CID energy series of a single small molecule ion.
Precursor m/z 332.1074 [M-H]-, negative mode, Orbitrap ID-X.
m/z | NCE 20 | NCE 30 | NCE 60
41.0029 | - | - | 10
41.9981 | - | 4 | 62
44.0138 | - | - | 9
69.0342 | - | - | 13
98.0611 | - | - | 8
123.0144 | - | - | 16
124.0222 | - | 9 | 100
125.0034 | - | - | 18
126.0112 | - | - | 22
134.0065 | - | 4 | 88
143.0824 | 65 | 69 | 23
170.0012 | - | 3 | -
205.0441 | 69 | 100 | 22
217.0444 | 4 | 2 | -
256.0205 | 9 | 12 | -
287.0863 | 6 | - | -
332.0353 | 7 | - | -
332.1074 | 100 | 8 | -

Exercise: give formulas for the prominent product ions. 205.0441 C10H9N2OS-; 143.0824 C6H11N2O2-; 134.0065 C7H4NS-; 69.0342 C4H5O-; 41.9981 CNO-; 41.0029 C2HO-
Anyone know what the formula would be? C16H19N3O3S
Annotation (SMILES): NC(=O)C1(O)CCN(C(=O)CCc2nc3ccccc3s2)CC1
Name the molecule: 1-[3-(1,3-benzothiazol-2-yl)propanoyl]-4-hydroxypiperidine-4-carboxamide
